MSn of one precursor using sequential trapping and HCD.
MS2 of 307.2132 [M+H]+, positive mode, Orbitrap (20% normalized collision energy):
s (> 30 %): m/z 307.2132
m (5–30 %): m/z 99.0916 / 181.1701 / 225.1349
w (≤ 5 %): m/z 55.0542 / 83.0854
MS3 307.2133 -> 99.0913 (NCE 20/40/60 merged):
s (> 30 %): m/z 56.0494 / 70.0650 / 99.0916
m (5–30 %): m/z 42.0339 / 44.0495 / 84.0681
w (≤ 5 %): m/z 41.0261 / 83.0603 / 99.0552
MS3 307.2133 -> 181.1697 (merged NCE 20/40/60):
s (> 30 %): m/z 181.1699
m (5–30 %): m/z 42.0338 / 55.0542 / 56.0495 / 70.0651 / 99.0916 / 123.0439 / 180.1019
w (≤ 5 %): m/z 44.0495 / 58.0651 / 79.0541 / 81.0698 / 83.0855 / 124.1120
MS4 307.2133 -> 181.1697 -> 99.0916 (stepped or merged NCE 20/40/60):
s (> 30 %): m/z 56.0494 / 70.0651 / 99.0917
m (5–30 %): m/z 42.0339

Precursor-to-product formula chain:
C16H27N4O2+ -(C11H16N2O2)-> C5H11N2+
C16H27N4O2+ -(C5H6N2O2)-> C11H21N2+ -(C6H10)-> C5H11N2+
Question: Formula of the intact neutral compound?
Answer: C16H26N4O2
Question: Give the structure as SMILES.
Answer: C1CN(CC2(C)CCC2)CCN1CC(=O)Nc1cc(C)on1
